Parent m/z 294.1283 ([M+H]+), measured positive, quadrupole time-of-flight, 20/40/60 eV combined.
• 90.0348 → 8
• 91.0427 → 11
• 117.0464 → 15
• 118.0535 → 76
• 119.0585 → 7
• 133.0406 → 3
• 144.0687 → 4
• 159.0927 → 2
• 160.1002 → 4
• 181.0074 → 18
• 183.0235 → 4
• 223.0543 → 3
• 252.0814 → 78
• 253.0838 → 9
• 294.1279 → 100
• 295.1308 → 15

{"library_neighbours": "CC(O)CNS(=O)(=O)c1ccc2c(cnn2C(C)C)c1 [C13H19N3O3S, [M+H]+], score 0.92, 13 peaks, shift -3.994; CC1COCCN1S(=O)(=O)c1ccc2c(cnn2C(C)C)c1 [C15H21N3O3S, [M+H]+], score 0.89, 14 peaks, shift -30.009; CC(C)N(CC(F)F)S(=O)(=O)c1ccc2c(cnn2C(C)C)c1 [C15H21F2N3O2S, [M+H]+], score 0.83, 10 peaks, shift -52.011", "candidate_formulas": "C12H24NO3PS (-1.5 ppm), C13H24ClNO2S (-2.1 ppm), C12H13F2N7 (+3.3 ppm), C14H19N3O2S (+4.2 ppm); 29 CHNOPSFCl formulas within 10 ppm", "formula": "C14H19N3O2S", "fragments": "252.0814 C11H14N3O2S+, 181.0074 C7H5N2O2S+, 160.1002 C10H12N2+, 118.0535 C7H6N2+, 117.0464 C7H5N2+", "smiles": "CC(C)n1ncc2cc(S(=O)(=O)NC3(C)CC3)ccc21"}
